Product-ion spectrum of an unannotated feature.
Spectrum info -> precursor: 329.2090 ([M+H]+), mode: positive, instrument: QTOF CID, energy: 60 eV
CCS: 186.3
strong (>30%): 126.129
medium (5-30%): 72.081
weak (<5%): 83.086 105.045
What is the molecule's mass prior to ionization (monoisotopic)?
328.2012
Q: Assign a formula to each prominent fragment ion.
126.129 C8H16N+; 83.086 C6H11+; 72.081 C4H10N+
What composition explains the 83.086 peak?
C6H11+
From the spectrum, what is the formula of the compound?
C17H24N6O
Index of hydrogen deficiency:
9
Identity:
2-(azepan-1-yl)-N-{[3-(pyridin-3-yl)-1H-1,2,4-triazol-5-yl]methyl}propanamide
Q: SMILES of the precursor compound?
CC(C(=O)NCc1nc(-c2cccnc2)n[nH]1)N1CCCCCC1
